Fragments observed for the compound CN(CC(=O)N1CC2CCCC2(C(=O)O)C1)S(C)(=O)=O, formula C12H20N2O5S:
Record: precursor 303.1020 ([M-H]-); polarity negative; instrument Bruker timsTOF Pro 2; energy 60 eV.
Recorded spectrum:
Tall, 30-100% | 63.963 [O2S-]	78.987 [CH3O2S-]	154.087 [C8H12NO2-]
Medium, 5-30% | 87.056 [C3H7N2O-]	111.044 [C6H7O2-]	181.135 [C10H17N2O-]
Short, 0-5% | 76.970 [CHO2S-]	108.012 [C2H6NO2S-]
CCS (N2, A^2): 169.6
